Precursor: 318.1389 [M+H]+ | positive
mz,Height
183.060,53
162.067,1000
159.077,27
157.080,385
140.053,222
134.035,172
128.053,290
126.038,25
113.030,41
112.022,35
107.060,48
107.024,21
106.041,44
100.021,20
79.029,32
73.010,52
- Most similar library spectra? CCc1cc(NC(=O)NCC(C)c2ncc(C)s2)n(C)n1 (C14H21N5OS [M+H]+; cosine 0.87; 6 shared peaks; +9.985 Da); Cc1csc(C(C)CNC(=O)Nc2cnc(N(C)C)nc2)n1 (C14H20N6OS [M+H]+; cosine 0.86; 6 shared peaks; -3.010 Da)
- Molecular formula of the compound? C15H19N5OS
- Assigned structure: c1nc(C2CC2)ncc1NC(=O)NCC(C)c1ncc(C)s1
- Instrument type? Bruker timsTOF Pro 2
- CE: 20/40/60 eV combined
- Collision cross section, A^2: 180.8
